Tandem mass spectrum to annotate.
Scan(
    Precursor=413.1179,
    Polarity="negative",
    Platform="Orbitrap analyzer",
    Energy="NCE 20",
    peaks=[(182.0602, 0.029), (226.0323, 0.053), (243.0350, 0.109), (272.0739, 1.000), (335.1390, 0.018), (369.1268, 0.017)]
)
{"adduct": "[M-H]-", "neutral_mass": "414.1249", "fragments": "272.0739 C15H14NO2S-", "formula": "C21H22N2O5S", "class": "Carboxylic acids and derivatives / Amino acids, peptides, and analogues", "smiles": "C1(C)(C)SC2C(NC(=O)c3c(OCC)ccc4ccccc34)C(=O)N2C1C(=O)O", "name": "nafcillin"}
